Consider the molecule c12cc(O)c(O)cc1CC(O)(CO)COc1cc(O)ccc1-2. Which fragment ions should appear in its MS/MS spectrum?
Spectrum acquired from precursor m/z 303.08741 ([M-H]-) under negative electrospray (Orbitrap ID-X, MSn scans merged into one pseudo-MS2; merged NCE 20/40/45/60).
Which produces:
MAJOR (> 30 %): 231.06559 [C13H11O4-],303.08657 [C16H15O6-]
MODERATE (5–30 %): 215.03445 [C12H7O4-],216.04218 [C12H8O4-],229.04992 [C13H9O4-],230.05773 [C13H10O4-],243.06550 [C14H11O4-]
MINOR (≤ 5 %): 213.05519 [C13H9O3-]
